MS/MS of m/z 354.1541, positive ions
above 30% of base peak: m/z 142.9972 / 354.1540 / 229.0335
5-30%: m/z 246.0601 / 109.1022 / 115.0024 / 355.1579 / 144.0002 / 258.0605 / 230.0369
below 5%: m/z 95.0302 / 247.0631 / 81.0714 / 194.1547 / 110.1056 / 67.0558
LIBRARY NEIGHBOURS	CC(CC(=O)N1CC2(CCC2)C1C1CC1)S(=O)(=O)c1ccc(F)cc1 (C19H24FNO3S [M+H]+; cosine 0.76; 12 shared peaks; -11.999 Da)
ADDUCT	[M+H]+
CANDIDATE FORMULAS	C18H24FNO3S (+2.1 ppm), C12H20N9O2P (-2.6 ppm), C16H21F2N5S (-5.0 ppm), C10H23ClF3N5O3 (+7.6 ppm); 55 CHNOPSFCl formulas within 10 ppm
FORMULA	C18H24FNO3S
GROUPS	amide; sulfone; benzene ring; aryl fluoride
SMILES	CC(CS(=O)(=O)c1ccc(F)cc1)C(=O)NCCC1=CCCCC1
NAME	N-[2-(cyclohex-1-en-1-yl)ethyl]-3-(4-fluorobenzenesulfonyl)-2-methylpropanamide
INSTRUMENT	Bruker timsTOF Pro 2
COLLISION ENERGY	20/40/60 eV combined
CCS	180.5
